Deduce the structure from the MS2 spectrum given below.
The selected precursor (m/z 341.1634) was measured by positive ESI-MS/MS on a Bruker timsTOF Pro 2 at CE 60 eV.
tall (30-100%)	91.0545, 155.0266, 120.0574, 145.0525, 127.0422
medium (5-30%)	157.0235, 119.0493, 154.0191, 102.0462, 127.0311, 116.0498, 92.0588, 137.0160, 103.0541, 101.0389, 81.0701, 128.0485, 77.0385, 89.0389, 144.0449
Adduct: [M+H]+
Precursor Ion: C17H26ClN2O3+
Diagnostic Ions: 91.0545 = benzyl/tropylium, 77.0385 = phenyl
Formula: C17H25ClN2O3
Smiles: CCOc1ccc(Cl)cc1CCNC(=O)NC1CCC(O)CC1
Name: 3-[2-(5-chloro-2-ethoxyphenyl)ethyl]-1-(4-hydroxycyclohexyl)urea
